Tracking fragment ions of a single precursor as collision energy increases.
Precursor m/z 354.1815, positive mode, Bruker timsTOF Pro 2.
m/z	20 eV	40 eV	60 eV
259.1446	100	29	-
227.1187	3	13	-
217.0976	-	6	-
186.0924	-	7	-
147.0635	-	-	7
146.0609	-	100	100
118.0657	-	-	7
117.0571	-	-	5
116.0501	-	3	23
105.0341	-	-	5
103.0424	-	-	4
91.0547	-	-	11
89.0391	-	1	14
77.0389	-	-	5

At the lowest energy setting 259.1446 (C15H19N2O2+) is the base peak; at the highest, 146.0609 (C9H8NO+) is.
- Ion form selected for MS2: [M+H]+
- Assign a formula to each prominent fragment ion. 259.1446 C15H19N2O2+; 227.1187 C14H15N2O+; 146.0609 C9H8NO+; 116.0501 C8H6N+; 91.0547 C7H7+; 89.0391 C7H5+
- Give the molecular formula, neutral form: C20H23N3O3
- Compound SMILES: COc1cc(CN2CC(OC)CC2COc2cccnc2)ccc1C#N
- Name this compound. 2-methoxy-4-{[(2S,4R)-4-methoxy-2-[(pyridin-3-yloxy)methyl]pyrrolidin-1-yl]methyl}benzonitrile
